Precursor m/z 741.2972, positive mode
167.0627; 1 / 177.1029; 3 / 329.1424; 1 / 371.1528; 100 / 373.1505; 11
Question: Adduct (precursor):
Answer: [2M+H]+
Question: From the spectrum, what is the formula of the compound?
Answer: C21H23ClN2O2
Question: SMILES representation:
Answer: CC(=O)N1CCc2cc(NC(=O)C(c3ccc(Cl)cc3)C(C)C)ccc21
Question: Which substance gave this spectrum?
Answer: N-(1-acetyl-2,3-dihydro-1H-indol-5-yl)-2-(4-chlorophenyl)-3-methylbutanamide
Question: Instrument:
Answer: Bruker timsTOF Pro 2
Question: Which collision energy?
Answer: stepped 20/40/60 eV
Question: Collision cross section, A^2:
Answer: 276.6
